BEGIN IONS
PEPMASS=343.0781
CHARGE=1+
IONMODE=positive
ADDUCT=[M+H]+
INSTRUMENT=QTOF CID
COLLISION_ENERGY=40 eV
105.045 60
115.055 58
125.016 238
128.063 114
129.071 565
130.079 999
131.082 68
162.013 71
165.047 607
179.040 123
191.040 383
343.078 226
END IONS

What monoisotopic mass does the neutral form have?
342.0706
What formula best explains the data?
C17H15ClN4S
Which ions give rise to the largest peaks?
162.013 C7H4N3S+, 130.079 C10H10+, 129.071 C10H9+, 128.063 C10H8+, 125.016 C5H5N2S+, 115.055 C9H7+
Detected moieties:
benzene ring, pyridine, pyrrolidine, aryl chloride
Write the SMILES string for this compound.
Clc1cccc(C2CCCN2c2nnc(-c3ccccn3)s2)c1
